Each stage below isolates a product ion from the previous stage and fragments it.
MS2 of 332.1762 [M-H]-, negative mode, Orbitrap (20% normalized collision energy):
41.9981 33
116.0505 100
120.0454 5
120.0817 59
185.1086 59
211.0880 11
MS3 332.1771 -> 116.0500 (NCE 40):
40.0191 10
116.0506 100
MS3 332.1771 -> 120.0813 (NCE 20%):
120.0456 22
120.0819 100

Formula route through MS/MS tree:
C21H22N3O- -(C13H16N2O)-> C8H6N-
C21H22N3O- -(C13H12N2O)-> C8H10N-
Q: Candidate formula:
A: C21H23N3O
Q: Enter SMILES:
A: CCc1ccc(NC(=O)N2CCCC2C(C#N)c2ccccc2)cc1
